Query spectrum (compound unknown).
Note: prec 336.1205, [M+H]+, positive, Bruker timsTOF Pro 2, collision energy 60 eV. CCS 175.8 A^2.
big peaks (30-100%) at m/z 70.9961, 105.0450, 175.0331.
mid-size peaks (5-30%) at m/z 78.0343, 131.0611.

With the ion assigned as [M+H]+, the free molecule has mass 336.1205 - 1.0073 = 335.1132.
formula_candidates=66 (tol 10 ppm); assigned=C16H21N3OS2; error=+1.8 ppm; rdbe=8
Subformula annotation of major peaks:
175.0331 C9H7N2S+, loss of C7H15NOS
78.0343 C5H4N+, loss of C11H18N2OS2
70.9961 C3H3S+, loss of C13H19N3OS
Explained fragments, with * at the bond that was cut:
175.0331 *Cc1csc(-c2ccccn2)n1
78.0343 *c1ccccn1
70.9961 *CCSC*
Confirmed: c1cccnc1-c1nc(CSCCC(=O)NC(C)(C)C)cs1 (C16H21N3OS2).
